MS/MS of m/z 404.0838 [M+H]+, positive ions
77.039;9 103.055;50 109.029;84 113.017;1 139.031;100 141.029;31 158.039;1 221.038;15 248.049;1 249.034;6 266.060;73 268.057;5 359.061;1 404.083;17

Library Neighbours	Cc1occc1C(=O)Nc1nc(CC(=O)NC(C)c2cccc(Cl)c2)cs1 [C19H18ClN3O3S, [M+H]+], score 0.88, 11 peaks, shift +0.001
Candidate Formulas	C19H18ClN3O3S (+1.9 ppm), C10H17ClF2N7O4P (+7.2 ppm), C19H15ClFN3O4 (+7.5 ppm), C16H19ClF5NOS (-7.6 ppm), C14H16Cl2FN7O2 (+9.6 ppm); 203 CHNOPSFCl formulas within 10 ppm
Formula	C19H18ClN3O3S
Fragments	221.038 C10H9N2O2S+, 139.031 C8H8Cl+, 109.029 C6H5O2+, 103.055 C8H7+, 77.039 C6H5+
Smiles	Cc1occc1C(=O)Nc1nc(CC(=O)NC(C)c2ccc(Cl)cc2)cs1
Instrument	Bruker timsTOF Pro 2
Collision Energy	20/40/60 eV combined
Ccs	201.7
